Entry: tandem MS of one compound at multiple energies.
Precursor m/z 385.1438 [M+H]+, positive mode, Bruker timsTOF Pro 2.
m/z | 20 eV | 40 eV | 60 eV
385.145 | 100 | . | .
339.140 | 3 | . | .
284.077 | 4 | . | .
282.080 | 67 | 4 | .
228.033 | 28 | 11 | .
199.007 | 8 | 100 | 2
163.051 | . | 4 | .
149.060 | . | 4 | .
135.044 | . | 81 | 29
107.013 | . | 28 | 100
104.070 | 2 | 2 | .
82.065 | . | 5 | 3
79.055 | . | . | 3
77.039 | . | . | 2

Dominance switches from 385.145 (C17H25N2O6S+) to 107.013 (C6H3O2+) across the collision energy range.
Fragments: 282.080 C13H16NO4S+, 228.033 C9H10NO4S+, 199.007 C8H7O4S+, 135.044 C8H7O2+, 107.013 C6H3O2+
Formula: C17H24N2O6S
Smiles: CCN(CC(=O)O)C1CCN(S(=O)(=O)c2cccc3c2OCCO3)CC1
